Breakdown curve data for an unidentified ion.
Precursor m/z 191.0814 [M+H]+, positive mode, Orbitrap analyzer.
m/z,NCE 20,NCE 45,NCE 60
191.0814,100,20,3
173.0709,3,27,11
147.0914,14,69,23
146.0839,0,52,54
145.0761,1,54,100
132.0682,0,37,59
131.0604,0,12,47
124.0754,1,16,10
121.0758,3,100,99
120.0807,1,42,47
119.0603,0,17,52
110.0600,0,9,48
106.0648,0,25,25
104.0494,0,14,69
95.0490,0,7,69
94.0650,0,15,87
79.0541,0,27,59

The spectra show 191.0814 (C10H11N2O2+) as the strongest signal at low energy, with 145.0761 (C9H9N2+) taking its place at high energy.
For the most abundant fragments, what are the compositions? 173.0709 C10H9N2O+; 147.0914 C9H11N2+; 146.0839 C9H10N2+; 145.0761 C9H9N2+; 132.0682 C8H8N2+; 131.0604 C8H7N2+; 119.0603 C7H7N2+. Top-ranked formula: C10H10N2O2. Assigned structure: Cc1nn2c(C)cccc2c1C(=O)O.
